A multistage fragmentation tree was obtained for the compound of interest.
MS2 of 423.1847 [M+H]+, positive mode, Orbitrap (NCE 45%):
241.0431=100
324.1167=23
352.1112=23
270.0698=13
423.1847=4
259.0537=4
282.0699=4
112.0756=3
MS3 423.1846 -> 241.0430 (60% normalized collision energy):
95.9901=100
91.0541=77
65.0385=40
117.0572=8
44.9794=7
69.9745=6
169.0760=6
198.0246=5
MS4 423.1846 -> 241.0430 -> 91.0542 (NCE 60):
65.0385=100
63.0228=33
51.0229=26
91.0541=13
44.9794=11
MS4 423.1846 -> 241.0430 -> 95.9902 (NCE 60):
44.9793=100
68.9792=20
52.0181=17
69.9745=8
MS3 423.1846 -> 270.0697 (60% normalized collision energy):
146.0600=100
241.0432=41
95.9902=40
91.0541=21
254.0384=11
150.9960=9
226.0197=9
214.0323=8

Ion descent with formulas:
C23H27N4O2S+ -(C10H18N2O)-> C13H9N2OS+ -(C6H2N2OS)-> C7H7+
C23H27N4O2S+ -(C9H15NO)-> C14H12N3OS+
- Formula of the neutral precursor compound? C23H26N4O2S
- Output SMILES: Cc1ccc(-n2c(N3CCC(C(=O)NCC4CC4)CC3)nc3ccsc3c2=O)cc1
- Known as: N-(CYCLOPROPYLMETHYL)-1-[3-(4-METHYLPHENYL)-4-OXO-3H,4H-THIENO[3,2-D]PYRIMIDIN-2-YL]PIPERIDINE-4-CARBOXAMIDE
